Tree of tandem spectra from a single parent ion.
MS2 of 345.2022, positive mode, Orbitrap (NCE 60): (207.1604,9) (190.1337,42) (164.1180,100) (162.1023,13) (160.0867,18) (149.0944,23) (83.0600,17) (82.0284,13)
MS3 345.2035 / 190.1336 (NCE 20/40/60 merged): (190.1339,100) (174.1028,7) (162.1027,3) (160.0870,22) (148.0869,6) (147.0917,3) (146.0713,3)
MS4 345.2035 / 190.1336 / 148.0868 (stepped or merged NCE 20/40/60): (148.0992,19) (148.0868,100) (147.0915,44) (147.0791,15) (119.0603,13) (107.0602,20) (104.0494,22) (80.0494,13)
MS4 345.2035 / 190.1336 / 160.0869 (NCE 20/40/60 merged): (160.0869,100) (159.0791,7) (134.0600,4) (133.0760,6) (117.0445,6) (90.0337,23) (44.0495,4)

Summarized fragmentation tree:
C17H25N6O2+, minus C6H9N3O2 gives C11H16N3+, minus C3H6 gives C8H10N3+
C17H25N6O2+, minus C6H9N3O2 gives C11H16N3+, minus C2H6 gives C9H10N3+
Q: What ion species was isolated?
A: [M+H]+
Q: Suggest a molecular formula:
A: C17H24N6O2
Q: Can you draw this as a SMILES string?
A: CCc1c(C)ncnc1N1CCN(c2cc(=O)n(C)c(=O)n2C)CC1
